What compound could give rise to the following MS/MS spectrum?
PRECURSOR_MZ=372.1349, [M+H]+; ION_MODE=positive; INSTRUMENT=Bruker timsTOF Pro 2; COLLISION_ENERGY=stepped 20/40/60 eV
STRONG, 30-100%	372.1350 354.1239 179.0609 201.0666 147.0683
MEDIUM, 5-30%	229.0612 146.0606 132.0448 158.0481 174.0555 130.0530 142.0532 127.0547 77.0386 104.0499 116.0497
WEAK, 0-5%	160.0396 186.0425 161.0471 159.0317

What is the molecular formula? C22H17N3O3. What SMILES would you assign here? COc1ccc(-n2ccc(=O)c(C(=O)Nc3cccc4ccccc34)n2)cc1.
